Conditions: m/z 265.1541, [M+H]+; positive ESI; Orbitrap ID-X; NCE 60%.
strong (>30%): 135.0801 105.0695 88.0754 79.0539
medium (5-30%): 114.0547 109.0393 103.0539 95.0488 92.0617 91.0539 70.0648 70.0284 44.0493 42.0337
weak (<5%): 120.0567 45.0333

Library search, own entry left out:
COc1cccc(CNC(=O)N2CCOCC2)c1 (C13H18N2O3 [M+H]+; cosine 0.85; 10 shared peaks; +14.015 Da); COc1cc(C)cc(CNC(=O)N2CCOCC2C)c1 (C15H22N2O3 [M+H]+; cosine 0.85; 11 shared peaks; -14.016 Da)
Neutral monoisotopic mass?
264.1474
What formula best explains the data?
C14H20N2O3
Main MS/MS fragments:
135.0801 C9H11O+; 105.0695 C8H9+; 88.0754 C4H10NO+; 79.0539 C6H7+; 70.0648 C4H8N+
Can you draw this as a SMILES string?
COc1cc(C)cc(CNC(=O)N2CCOCC2)c1
